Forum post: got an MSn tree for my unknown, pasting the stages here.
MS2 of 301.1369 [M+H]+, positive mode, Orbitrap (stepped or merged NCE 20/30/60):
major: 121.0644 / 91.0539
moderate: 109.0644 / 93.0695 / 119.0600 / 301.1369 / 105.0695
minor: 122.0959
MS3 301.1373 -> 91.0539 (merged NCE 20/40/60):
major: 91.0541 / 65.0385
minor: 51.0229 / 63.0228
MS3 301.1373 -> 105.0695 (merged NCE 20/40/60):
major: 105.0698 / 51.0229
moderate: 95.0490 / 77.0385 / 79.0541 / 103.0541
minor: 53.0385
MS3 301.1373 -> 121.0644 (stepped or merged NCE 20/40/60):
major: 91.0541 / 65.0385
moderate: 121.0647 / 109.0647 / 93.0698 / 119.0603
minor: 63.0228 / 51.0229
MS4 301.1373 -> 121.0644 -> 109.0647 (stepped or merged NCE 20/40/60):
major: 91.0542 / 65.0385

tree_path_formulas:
C17H21N2OS+ -(C10H14N2OS)-> C7H7+
C17H21N2OS+ -(C9H12N2OS)-> C8H9+
C17H21N2OS+ -(C9H12N2S)-> C8H9O+ -(C)-> C7H9O+
- Neutral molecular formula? C17H20N2OS
- Connectivity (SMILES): COc1ccccc1CNC(=S)NCCc1ccccc1
- Can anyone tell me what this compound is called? Thiourea, 1-(2-methoxybenzyl)-3-phenethyl-
